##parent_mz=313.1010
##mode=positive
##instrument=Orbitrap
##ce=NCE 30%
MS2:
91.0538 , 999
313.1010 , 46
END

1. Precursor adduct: [M+H]+
2. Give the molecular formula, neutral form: C17H16N2O2S
3. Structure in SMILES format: CN(Cc1ccccc1)S(=O)(=O)c1cccc2cccnc12
